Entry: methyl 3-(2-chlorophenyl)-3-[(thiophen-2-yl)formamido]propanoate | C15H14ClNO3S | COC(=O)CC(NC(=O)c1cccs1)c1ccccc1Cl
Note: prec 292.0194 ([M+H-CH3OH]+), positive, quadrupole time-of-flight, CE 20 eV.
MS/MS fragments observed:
- Intense (> 30 %): 110.991 250.009
- Moderate (5–30 %): 165.010 292.019
